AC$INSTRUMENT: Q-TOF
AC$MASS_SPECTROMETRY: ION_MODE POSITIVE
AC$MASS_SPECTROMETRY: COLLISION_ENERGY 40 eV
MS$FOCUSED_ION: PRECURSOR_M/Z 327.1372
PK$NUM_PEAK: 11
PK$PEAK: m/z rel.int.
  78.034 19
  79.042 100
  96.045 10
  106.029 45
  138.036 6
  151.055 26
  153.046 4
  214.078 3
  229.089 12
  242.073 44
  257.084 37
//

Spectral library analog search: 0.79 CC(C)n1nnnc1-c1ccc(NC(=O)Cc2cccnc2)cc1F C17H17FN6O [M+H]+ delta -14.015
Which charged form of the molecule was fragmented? [M+H]+
Determine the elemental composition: C16H15FN6O
Fragment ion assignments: 138.036 C7H5FNO+, 106.029 C6H4NO+, 78.034 C5H4N+
How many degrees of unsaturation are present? 12
SMILES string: CC(C)n1nnnc1-c1ccc(NC(=O)c2ccncc2)cc1F
